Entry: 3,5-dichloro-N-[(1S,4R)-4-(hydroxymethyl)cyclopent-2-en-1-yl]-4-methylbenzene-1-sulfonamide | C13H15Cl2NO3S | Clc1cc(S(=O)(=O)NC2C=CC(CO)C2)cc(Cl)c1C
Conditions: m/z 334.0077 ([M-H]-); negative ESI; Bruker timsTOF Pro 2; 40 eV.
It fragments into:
> 30 %: 237.9508 [C7H6Cl2NO2S-] | 5–30 %: 173.9883	222.9395 [C7H5Cl2O2S-] | ≤ 5 %: 158.9771 [C7H5Cl2-]
